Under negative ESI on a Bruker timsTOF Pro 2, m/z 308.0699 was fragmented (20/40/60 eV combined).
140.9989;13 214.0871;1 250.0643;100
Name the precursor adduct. [M-H]-. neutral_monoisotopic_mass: 309.0768. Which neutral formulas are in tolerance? C15H16ClNO4 (+1.3 ppm), C13H18ClF2NOS (+2.0 ppm), C11H14F3N3O2S (+4.2 ppm), C10H16ClF4NO3 (+5.5 ppm); 57 CHNOPSFCl formulas within 10 ppm. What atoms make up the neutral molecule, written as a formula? C15H16ClNO4. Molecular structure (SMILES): O=C(O)COc1ccc(NC(=O)CC2C=CCC2)cc1Cl.
